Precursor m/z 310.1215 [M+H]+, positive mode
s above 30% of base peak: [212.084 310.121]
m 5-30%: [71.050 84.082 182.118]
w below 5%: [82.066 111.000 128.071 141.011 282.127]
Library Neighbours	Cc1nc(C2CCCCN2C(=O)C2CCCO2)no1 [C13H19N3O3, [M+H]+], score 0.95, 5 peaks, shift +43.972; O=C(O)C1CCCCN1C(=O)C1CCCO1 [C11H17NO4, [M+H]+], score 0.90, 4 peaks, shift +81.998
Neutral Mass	309.1132
Formula	C16H20ClNO3
Precursor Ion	C16H21ClNO3+
Smiles	c1(Cl)ccccc1OC1CCN(C(=O)C2CCCO2)CC1
Instrument	Bruker timsTOF Pro 2
Collision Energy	stepped 20/40/60 eV
Ccs	170.2
